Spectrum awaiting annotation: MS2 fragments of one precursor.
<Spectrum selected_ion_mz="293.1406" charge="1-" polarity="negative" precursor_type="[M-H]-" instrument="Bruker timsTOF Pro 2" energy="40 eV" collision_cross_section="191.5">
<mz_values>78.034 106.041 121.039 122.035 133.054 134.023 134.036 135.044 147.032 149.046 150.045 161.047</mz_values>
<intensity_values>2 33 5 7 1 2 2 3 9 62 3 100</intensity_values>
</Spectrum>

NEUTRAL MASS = 294.1481
FORMULA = C17H18N4O
GROUPS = aniline nitrogen, benzene ring, pyrimidine
SMILES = c12c(C)noc1ncnc2NCC1CCCc2ccccc21
